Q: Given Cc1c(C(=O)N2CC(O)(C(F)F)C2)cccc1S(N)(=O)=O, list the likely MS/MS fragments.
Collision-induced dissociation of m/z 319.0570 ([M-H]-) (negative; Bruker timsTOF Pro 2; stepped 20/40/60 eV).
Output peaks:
mz,intensity,formula
79.981,128,H2NO2S-
93.016,187,C3H3F2O-
223.019,116,C9H7N2O3S-
225.034,221,C9H9N2O3S-
279.045,175,C12H11N2O4S-
281.041,999,C12H10FN2O3S-
299.052,126,C12H12FN2O4S-
319.057,391,C12H13F2N2O4S-
Ion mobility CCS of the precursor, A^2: 170.1
